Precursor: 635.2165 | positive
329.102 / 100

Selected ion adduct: [2M+Na]+
Which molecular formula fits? C16H19ClN2O2
Precursor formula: C32H38Cl2N4NaO4+
Instrument: Bruker timsTOF Pro 2
Which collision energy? 60 eV
Collision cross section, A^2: 238.2
